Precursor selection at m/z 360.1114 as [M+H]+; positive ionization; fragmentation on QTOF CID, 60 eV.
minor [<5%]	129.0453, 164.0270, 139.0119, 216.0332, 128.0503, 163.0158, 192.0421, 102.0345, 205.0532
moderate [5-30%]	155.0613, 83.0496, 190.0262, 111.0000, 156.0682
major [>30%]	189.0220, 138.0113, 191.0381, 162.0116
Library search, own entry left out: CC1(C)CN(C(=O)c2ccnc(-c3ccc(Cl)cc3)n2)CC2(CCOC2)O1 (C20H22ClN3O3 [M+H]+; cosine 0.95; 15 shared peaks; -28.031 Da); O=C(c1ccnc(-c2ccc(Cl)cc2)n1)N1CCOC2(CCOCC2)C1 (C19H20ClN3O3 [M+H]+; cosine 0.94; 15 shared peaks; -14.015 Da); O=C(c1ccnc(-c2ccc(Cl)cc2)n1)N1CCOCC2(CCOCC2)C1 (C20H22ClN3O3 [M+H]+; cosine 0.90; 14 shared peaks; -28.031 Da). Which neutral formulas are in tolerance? C18H18ClN3O3 (+1.3 ppm), C16H14FN5O4 (+3.2 ppm), C12H19ClN7O2P (+4.1 ppm), C11H20F3N5OS2 (-5.6 ppm), C12H17N5O8 (-10.0 ppm); 92 CHNOPSFCl formulas within 10 ppm. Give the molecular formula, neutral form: C18H18ClN3O3. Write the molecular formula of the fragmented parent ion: C18H19ClN3O3+. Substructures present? amide; benzene ring; morpholine; pyrimidine; aryl chloride. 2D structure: O=C(c1ccnc(-c2ccc(Cl)cc2)n1)N1CCOC2(CCOC2)C1.
